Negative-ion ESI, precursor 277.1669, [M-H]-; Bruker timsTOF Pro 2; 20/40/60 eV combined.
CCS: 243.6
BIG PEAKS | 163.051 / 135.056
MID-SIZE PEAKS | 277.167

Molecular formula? C14H22N4O2
Major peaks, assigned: 163.051 C8H7N2O2-, 135.056 C7H7N2O-
Proposed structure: Cc1nc(C)[nH]c(=O)c1CC(=O)N1CCN(C)CC1C
